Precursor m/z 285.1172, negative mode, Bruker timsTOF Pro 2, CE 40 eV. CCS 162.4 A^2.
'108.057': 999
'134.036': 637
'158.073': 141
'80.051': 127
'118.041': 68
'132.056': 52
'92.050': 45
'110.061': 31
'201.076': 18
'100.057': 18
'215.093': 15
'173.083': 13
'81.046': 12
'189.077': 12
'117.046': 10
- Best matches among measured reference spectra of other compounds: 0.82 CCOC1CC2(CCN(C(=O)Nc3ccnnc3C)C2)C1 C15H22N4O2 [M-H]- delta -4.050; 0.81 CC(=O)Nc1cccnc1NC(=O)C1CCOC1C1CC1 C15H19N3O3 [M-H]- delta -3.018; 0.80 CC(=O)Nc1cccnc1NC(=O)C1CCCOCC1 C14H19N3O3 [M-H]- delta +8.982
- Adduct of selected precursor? [M-H]-
- Exact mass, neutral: 286.1241
- Empirical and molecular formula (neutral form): C12H16F2N4O2
- Identify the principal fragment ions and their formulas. 134.036 C6H4N3O-; 118.041 C6H4N3-; 110.061 C6H8NO-; 108.057 C5H6N3-
- Canonical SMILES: Cc1nnccc1NC(=O)N1CCOCC1CC(F)F
